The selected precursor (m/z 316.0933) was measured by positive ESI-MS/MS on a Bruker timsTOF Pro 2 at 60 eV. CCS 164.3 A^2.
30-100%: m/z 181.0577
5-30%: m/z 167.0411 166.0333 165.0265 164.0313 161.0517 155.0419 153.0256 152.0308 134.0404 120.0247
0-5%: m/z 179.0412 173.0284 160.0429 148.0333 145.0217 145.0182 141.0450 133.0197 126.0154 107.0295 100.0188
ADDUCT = [M+H]+
NEUTRAL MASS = 315.0853
CANDIDATE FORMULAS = C16H17N3S2 (-1.2 ppm), C13H15F2N3O2S (+2.3 ppm), C9H18ClN3O7 (+8.6 ppm); 51 CHNOPSFCl formulas within 10 ppm
FORMULA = C13H15F2N3O2S
SMILES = CC1CN(c2c(F)cc(C#N)cc2F)CCN1S(C)(=O)=O
NAME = 3,5-difluoro-4-[(3S)-4-methanesulfonyl-3-methylpiperazin-1-yl]benzonitrile
